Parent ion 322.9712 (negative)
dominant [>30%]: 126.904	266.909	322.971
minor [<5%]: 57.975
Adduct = [M-H]-
Formula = C9H13IN2OS
Smiles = CCCCSc1nc(=O)c(I)c(C)[nH]1
Instrument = Orbitrap ID-X
Collision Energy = NCE 20%
